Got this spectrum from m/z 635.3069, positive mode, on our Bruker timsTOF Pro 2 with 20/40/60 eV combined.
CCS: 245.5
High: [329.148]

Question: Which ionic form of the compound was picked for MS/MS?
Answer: [2M+Na]+
Question: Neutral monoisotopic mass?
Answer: 306.1580
Question: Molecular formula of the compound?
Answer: C16H22N2O4
